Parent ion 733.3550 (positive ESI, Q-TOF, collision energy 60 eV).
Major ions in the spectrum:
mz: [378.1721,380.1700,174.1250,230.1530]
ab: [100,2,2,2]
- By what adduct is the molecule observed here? [2M+Na]+
- Top-ranked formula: C18H29NO4S
- Fragment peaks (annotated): 378.1721 C18H29NNaO4S+
- Output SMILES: CC1OCCC1S(=O)(=O)C(C)C(=O)NC12CC3CC(CC(C3)C1)C2
